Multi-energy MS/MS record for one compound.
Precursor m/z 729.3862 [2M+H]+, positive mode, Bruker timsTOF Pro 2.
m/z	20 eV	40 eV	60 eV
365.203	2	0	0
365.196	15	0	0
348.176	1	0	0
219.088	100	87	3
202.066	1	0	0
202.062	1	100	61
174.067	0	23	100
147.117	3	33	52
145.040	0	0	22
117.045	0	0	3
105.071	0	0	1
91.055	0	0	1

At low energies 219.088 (C10H11N4O2+) dominates the spectrum; 174.067 (C9H8N3O+) does so at high energies.
FRAGMENTS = 365.196 C21H25N4O2+, 219.088 C10H11N4O2+, 202.062 C10H8N3O2+, 174.067 C9H8N3O+, 147.117 C11H15+, 145.040 C8H5N2O+
FORMULA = C21H24N4O2
SMILES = CCCc1ccc(C(C)N(CC(N)=O)C(=O)c2ccc3cc[nH]c3n2)cc1
NAME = 2-{N-[1-(4-propylphenyl)ethyl]-1-{1H-pyrrolo[2,3-b]pyridin-6-yl}formamido}acetamide
